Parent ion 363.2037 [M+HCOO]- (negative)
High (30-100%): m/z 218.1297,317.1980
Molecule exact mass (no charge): 318.2056. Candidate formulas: C17H26N4O2 (-0.2 ppm), C17H34OS2 (+1.2 ppm), C12H27ClN8 (+2.4 ppm), C13H22N10 (+8.2 ppm); 13 CHNOPSFCl formulas within 10 ppm. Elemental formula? C17H26N4O2. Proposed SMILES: Cc1cncc(C(=O)NC2CCN(C(=O)NC(C)(C)C)CC2)c1. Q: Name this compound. N-[1-(tert-butylcarbamoyl)piperidin-4-yl]-5-methylpyridine-3-carboxamide. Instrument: Bruker timsTOF Pro 2. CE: 20 eV. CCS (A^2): 191.2.
